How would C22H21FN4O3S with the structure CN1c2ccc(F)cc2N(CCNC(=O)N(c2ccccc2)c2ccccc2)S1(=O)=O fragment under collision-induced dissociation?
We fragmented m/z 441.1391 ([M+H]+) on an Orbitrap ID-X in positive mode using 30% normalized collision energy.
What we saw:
+++ 30-100%: 165.0822 / 170.0965 / 196.0757 | ++ 5-30%: 168.0808 / 208.0882 | + 0-5%: 153.0821 / 192.0932 / 213.1022
